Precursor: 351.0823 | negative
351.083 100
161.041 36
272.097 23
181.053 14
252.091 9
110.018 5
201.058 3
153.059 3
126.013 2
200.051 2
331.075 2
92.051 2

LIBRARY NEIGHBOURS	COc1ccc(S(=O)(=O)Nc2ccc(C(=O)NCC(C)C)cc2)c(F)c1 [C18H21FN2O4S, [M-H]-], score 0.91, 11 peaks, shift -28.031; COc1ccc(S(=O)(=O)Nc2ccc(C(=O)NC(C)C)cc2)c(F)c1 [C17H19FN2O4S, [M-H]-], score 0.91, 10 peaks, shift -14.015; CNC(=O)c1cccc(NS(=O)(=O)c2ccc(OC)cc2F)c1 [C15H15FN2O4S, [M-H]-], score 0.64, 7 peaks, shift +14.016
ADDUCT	[M-H]-
FORMULA	C16H17FN2O4S
FRAGMENTS	110.018 C6H3FO-
SMILES	CCNC(=O)c1ccc(NS(=O)(=O)c2ccc(OC)cc2F)cc1
INSTRUMENT	Bruker timsTOF Pro 2
COLLISION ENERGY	20/40/60 eV combined
CCS	186.8
